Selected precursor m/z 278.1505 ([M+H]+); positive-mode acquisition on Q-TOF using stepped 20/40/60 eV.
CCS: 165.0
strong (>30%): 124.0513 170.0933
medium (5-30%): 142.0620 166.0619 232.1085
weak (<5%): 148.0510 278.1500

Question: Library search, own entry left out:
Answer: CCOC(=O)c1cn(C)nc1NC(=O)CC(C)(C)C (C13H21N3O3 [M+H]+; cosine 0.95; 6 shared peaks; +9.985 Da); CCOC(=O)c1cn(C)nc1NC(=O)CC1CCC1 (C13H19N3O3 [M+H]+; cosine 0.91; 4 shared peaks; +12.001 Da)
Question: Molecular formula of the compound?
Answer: C14H19N3O3
Question: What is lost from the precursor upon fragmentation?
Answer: C2H6O (ethanol) to 232.1085
Question: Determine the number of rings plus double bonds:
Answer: 7
Question: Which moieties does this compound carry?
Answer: ester, amide, pyrazole
Question: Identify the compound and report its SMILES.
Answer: CCOC(=O)c1cn(C)nc1NC(=O)CC1C=CCC1
